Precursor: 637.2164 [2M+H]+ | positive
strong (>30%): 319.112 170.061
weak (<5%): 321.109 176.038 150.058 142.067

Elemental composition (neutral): C16H18N2O3S. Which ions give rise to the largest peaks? 176.038 C6H10NO3S+, 170.061 C11H8NO+. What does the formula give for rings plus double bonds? 9. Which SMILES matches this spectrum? CS(=O)(=O)C1CCN(C(=O)c2c[nH]cc2-c2ccccc2)C1. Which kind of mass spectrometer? Bruker timsTOF Pro 2. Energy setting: 20/40/60 eV combined. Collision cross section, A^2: 239.7.
